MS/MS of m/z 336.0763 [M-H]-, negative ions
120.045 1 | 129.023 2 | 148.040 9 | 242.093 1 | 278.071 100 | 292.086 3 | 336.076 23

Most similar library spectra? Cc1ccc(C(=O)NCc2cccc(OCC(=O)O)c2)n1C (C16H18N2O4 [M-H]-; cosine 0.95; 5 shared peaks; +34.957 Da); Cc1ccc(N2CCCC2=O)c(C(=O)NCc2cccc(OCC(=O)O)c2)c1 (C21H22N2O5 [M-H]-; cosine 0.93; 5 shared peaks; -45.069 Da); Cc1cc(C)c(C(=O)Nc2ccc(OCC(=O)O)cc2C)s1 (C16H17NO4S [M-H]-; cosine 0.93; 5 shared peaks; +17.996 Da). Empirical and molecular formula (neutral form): C15H16ClN3O4. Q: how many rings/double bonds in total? 9. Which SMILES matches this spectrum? Cc1c(Cl)c(C(=O)NCc2cccc(OCC(=O)O)c2)nn1C. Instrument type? Bruker timsTOF Pro 2. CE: 20/40/60 eV combined. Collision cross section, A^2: 171.8.
